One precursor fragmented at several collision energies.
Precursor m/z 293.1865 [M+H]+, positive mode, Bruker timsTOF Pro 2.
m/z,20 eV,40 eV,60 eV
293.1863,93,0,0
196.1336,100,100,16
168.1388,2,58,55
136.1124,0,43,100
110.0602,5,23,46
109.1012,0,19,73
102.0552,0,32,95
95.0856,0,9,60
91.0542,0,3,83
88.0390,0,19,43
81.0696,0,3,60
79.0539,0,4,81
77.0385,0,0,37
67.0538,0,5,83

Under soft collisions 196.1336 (C11H18NO2+) leads; under hard collisions 136.1124 (C9H14N+) leads.
FORMULA	C16H24N2O3
SMILES	CCc1cnc(CN2C(C(=O)OC)CC3CCCCC32)o1
NAME	methyl 1-[(5-ethyl-1,3-oxazol-2-yl)methyl]-octahydro-1H-indole-2-carboxylate
